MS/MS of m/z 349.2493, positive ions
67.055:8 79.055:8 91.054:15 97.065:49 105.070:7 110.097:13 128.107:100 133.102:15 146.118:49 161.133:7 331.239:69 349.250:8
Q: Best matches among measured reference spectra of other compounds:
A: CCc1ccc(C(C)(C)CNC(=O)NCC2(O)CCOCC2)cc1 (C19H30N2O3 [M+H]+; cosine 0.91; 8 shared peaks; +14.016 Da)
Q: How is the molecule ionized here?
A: [M+H]+
Q: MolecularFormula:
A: C20H32N2O3
Q: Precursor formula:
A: C20H33N2O3+
Q: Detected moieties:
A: alcohol, urea, benzene ring
Q: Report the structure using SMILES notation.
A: CC(Cc1ccc(C(C)C)cc1)NC(=O)N(C)CC1(O)CCOCC1
Q: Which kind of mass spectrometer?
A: Bruker timsTOF Pro 2
Q: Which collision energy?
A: 20/40/60 eV combined
Q: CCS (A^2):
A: 185.2
